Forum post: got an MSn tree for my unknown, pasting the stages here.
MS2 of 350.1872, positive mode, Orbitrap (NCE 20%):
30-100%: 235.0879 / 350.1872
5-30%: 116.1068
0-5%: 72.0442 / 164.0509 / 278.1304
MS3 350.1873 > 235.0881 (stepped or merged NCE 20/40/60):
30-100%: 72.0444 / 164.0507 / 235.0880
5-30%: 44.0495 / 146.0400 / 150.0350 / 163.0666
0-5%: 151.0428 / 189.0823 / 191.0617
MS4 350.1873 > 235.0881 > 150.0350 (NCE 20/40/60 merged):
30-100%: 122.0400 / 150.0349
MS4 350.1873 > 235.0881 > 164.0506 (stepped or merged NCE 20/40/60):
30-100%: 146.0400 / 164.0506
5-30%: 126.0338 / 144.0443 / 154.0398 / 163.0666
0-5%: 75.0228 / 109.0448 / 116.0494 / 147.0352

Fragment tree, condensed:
C18H25FN3O3+ -(C6H13NO)-> C12H12FN2O2+ -(C4H7NO)-> C8H5FNO+
C18H25FN3O3+ -(C6H13NO)-> C12H12FN2O2+ -(C3H5NO)-> C9H7FNO+
Identify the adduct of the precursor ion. [M+H]+. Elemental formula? C18H24FN3O3. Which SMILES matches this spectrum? O=C1CC(C(=O)NCCN2CCOC(C)(C)C2)c2ccc(F)cc2N1.
